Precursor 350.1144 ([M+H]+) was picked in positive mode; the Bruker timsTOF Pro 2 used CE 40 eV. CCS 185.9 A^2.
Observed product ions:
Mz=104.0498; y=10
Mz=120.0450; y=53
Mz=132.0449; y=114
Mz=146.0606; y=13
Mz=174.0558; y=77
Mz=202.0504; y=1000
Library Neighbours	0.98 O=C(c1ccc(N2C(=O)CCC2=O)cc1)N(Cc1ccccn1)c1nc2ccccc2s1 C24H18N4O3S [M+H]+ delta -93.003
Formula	C19H15N3O4
Groups	amide, lactam, imide, benzene ring
Smiles	O=C1CN(C(=O)c2ccc(N3C(=O)CCC3=O)cc2)c2ccccc2N1
